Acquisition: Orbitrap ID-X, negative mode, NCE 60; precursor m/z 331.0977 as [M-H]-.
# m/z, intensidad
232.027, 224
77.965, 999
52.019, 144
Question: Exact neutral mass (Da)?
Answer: 332.1049
Question: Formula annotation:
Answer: C21H16O4
